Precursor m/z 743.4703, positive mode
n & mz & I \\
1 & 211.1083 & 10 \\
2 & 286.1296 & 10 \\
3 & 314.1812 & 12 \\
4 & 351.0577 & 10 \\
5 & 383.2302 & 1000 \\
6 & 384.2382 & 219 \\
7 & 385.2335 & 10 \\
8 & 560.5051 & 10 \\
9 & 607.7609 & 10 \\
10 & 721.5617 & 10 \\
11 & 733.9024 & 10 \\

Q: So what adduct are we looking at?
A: [2M+Na]+
Q: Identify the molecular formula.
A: C21H32N2O3
Q: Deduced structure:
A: CC(C)CC1COCCN1C(=O)NCC1(c2ccccc2)CCOCC1
Q: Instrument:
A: Bruker timsTOF Pro 2
Q: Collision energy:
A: stepped 20/40/60 eV
Q: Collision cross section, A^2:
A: 272.5
